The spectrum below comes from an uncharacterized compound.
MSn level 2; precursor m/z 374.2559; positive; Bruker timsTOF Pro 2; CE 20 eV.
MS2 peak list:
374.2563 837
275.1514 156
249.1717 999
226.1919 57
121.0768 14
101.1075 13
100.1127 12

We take [M+H]+, so the intact neutral weighs 374.2559 - 1.0073 = 373.2486 Da.
For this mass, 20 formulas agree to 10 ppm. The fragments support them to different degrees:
C20H31N5O2 +2.3 ppm, 100%
C15H32ClN9 +4.6 ppm, 100%
C15H29F2N9 -7.4 ppm, 100%
No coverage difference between C20H31N5O2 and C15H32ClN9 was observed; formula = C20H31N5O2 (+2.3 ppm, RDBE 8).
Formulas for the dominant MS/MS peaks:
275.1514 C14H19N4O2+, loss of C6H13N
249.1717 C13H21N4O+, loss of C7H11NO
226.1919 C12H24N3O+, loss of C8H8N2O
Annotation: C1CCCC(NC(=O)NC2CCN(C(=O)C3CCc4cn[nH]c4C3)CC2)C1, C20H31N5O2
